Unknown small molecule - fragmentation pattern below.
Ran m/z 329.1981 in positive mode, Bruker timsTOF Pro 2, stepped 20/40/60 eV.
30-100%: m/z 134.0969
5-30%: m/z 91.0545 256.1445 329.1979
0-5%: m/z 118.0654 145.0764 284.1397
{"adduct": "[M+H]+", "neutral_mass": "328.1899", "precursor_ion": "C18H25N4O2+", "fragments": "256.1445 C15H18N3O+, 134.0969 C9H12N+, 91.0545 C7H7+", "diagnostic_ions": "91.0545 = benzyl/tropylium", "formula": "C18H24N4O2", "rdbe": "9", "groups": "amide, tertiary amine, benzene ring, piperidine", "smiles": "c1(C2CCCN(C(=O)C(c3ccccc3)N(C)C)C2)nc(C)no1"}
